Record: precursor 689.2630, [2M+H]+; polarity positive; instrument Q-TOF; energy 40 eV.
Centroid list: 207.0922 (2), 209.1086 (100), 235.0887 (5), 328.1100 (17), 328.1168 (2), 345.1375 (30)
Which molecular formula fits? C17H17FN4O3. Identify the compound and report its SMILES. N1(c2ccccc2F)CCC(N(C)C(=O)c2cc(C(N)=O)c[nH]2)C1=O.
